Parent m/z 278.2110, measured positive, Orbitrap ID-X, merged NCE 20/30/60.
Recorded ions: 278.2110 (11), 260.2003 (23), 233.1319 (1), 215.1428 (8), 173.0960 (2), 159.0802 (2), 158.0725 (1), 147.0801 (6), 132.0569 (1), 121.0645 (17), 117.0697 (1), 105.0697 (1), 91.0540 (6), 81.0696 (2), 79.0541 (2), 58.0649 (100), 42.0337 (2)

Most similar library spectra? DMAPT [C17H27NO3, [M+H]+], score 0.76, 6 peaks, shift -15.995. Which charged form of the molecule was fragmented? [M+H]+. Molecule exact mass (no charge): 277.2042. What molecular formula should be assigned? C17H27NO2. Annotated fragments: 260.2003 C17H26NO+, 121.0645 C8H9O+, 58.0649 C3H8N+. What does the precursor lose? H2O (water) to 260.2003. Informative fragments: 91.0540 = benzyl/tropylium; 58.0649 = dimethyliminium. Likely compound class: Anisoles. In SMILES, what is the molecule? COc1ccc(C(CN(C)C)C2(O)CCCCC2)cc1. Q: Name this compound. venlafaxine.
